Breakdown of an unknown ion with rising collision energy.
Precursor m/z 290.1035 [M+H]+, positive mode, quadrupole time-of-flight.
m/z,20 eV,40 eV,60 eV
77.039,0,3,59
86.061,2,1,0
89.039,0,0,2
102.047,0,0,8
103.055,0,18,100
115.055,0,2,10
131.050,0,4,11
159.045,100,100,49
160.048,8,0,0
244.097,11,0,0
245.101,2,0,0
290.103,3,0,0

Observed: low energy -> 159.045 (C10H7O2+) base peak; high energy -> 103.055 (C8H7+) base peak.
- Write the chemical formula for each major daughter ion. 244.097 C14H14NO3+; 159.045 C10H7O2+; 131.050 C9H7O+; 103.055 C8H7+; 77.039 C6H5+
- Which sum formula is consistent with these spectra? C15H15NO5
- What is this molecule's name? 4-(3-methyl-1-benzofuran-2-carbonyl)morpholine-3-carboxylic acid
- In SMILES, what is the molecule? Cc1c(C(=O)N2CCOCC2C(=O)O)oc2ccccc12
